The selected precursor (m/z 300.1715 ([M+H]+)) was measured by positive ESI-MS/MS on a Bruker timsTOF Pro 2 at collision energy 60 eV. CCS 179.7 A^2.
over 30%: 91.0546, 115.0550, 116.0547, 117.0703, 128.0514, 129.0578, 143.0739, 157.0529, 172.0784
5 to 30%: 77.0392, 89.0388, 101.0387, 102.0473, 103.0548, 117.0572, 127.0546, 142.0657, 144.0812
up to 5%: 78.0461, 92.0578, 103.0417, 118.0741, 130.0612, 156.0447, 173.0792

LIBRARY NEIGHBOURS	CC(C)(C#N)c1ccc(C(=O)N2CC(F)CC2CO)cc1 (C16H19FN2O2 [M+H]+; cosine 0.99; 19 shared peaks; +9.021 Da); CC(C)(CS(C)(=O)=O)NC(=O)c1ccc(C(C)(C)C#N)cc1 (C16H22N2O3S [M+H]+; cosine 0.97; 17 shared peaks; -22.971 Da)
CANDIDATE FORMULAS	C17H21N3O2 (+2.8 ppm), C13H27ClFNO3 (-7.1 ppm), C12H21F4N3O (+7.2 ppm); 21 CHNOPSFCl formulas within 10 ppm
FORMULA	C17H21N3O2
SMILES	CC1CN(C(=O)c2ccc(C(C)(C)C#N)cc2)CC1C(N)=O
